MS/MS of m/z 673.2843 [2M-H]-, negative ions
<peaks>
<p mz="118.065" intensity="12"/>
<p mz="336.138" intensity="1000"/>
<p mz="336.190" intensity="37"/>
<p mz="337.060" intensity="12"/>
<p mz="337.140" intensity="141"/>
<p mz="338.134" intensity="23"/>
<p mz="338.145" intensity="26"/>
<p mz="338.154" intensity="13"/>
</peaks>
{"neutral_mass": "337.1460", "formula": "C16H23N3O3S", "fragments": "336.138 C16H22N3O3S-", "smiles": "CS(=O)(=O)NC1CCCC1CNC(=O)C1CC1c1cccnc1", "instrument": "Bruker timsTOF Pro 2", "collision_energy": "40 eV"}
